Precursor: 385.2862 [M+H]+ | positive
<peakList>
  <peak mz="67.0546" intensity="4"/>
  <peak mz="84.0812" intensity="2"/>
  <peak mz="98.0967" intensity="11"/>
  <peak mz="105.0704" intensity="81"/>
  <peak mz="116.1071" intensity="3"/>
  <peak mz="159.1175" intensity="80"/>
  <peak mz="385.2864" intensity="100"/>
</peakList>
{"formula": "C24H36N2O2", "fragments": "159.1175 C12H15+; 116.1071 C6H14NO+; 105.0704 C8H9+; 98.0967 C6H12N+; 67.0546 C5H7+", "diagnostic_ions": "84.0812 = tetrahydropyridinium (piperidine type)", "name": "1-[1-(2-methylphenyl)cyclopentanecarbonyl]-4-[2-(pyrrolidin-1-yl)ethoxy]piperidine", "smiles": "Cc1ccccc1C1(C(=O)N2CCC(OCCN3CCCC3)CC2)CCCC1", "instrument": "Bruker timsTOF Pro 2", "collision_energy": "20/40/60 eV combined", "ccs": "190.5"}
